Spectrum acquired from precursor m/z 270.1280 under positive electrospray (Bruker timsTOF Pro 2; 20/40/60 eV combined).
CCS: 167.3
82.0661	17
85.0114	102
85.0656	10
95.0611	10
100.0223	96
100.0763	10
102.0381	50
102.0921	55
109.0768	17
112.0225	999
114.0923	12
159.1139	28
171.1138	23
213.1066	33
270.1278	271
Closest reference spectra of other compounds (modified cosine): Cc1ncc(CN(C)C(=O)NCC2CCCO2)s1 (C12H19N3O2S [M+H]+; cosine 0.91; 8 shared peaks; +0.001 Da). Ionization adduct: [M+H]+. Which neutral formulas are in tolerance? C10H13F2N7 (+2.5 ppm), C12H19N3O2S (+3.4 ppm), C8H19N3O7 (-5.9 ppm), C14H17F2NO2 (-7.5 ppm), C14H20ClNO2 (+9.2 ppm); 19 CHNOPSFCl formulas within 10 ppm. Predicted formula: C12H19N3O2S. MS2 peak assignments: 112.0225 C5H6NS+; 102.0921 C5H12NO+; 100.0223 C4H6NS+. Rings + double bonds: 5. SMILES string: Cc1ncsc1CN(C)C(=O)NCC1CCCO1.
